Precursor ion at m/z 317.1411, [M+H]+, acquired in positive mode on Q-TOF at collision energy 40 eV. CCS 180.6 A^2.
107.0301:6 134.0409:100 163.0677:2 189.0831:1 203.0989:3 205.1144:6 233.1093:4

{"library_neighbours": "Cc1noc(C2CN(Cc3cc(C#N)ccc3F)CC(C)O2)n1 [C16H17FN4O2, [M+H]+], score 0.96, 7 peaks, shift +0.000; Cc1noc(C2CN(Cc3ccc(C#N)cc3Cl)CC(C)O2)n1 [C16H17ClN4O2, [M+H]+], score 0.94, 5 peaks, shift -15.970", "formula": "C16H17FN4O2", "smiles": "Cc1noc(C2CN(Cc3cccc(C#N)c3F)CC(C)O2)n1"}
